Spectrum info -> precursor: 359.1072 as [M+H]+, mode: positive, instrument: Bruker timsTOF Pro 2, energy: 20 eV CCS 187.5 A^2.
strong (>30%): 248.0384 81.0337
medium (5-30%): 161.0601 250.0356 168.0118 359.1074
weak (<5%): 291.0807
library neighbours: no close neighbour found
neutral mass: 358.0987
formula: C18H18N2O4S
fragments: 291.0807 C14H15N2O3S+, 248.0384 C12H10NO3S+, 168.0118 C7H6NO2S+, 81.0337 C5H5O+
smiles: CN(Cc1ccco1)C(=O)c1ccc(C(=O)N(C)Cc2ccco2)s1
